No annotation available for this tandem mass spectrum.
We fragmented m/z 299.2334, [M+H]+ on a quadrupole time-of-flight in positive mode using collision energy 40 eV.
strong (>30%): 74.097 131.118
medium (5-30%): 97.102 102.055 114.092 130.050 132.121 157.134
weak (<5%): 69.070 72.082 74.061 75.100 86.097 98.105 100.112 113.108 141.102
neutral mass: 298.2256
formula: C16H30N2O3
groups: amide
smiles: CC(C)CNC(=O)CNC(=O)C(C)OC1CCCC(C)C1
name: 2-[(3-methylcyclohexyl)oxy]-N-{[(2-methylpropyl)carbamoyl]methyl}propanamide
